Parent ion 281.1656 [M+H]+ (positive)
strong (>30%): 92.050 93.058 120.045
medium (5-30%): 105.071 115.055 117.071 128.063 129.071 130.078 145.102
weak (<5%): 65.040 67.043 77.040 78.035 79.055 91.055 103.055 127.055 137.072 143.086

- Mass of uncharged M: 280.1576
- Candidate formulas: C10H22ClFN6 (+1.7 ppm), C18H20N2O (+2.7 ppm), C8H21FN8S (-3.8 ppm), C12H22F2N2O3 (-5.4 ppm), C14H26ClFO2 (-7.9 ppm); 14 CHNOPSFCl formulas within 10 ppm
- Which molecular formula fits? C18H20N2O
- Parent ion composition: C18H21N2O+
- Hallmark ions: 91.055 = benzyl/tropylium
- Groups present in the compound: amide; benzene ring; pyridine
- Structure, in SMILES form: c1ccncc1CC(=O)NC1CCCc2ccc(C)cc21
- Identify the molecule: N-(7-methyl-1,2,3,4-tetrahydronaphthalen-1-yl)-2-(pyridin-3-yl)acetamide
- Instrument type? Bruker timsTOF Pro 2
- Energy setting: 60 eV
- Collision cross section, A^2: 178.7
